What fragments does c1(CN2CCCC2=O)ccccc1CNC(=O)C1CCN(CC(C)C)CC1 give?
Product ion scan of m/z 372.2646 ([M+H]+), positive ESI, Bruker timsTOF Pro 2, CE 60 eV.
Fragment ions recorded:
strong (>30%): 84.081 [C5H10N+] 94.066 [C6H8N+] 105.070 [C8H9+] 112.076 [C6H10NO+] 140.144 [C9H18N+] 168.139 [C10H18NO+]
medium (5-30%): 79.054 [C6H7+] 138.128 [C9H16N+]
